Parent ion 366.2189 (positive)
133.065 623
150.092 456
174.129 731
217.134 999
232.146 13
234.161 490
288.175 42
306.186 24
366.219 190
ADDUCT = [M+H]+
NEUTRAL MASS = 365.2103
CANDIDATE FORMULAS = C17H30F3N3S (+1.0 ppm), C12H28FN9OS (-1.5 ppm), C22H27N3O2 (+3.5 ppm), C15H24FN9O (+7.8 ppm); 32 CHNOPSFCl formulas within 10 ppm
FORMULA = C22H27N3O2
GROUPS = alcohol, aniline nitrogen, urea, benzene ring, pyrrolidine
SMILES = CC(NC(=O)NC1c2ccccc2CC1O)c1cccc(N2CCCC2)c1
INSTRUMENT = Bruker timsTOF Pro 2
COLLISION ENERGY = 20 eV
